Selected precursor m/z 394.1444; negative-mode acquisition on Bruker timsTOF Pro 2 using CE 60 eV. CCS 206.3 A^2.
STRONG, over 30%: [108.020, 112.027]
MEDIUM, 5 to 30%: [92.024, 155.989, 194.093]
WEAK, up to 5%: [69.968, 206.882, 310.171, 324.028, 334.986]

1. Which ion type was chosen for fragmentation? [M-H]-
2. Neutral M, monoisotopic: 395.1515
3. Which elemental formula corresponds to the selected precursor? C18H24N3O5S-
4. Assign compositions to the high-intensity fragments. 194.093 C9H12N3O2-
5. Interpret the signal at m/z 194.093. C9H12N3O2-
6. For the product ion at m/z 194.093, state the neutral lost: C9H12O3S
7. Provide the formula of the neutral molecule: C18H25N3O5S
8. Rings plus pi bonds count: 8
9. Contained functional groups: imide, sulfonamide, urea, benzene ring, piperidine
10. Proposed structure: CCCOc1ccc(S(=O)(=O)N2CCC(C3(C)NC(=O)NC3=O)CC2)cc1
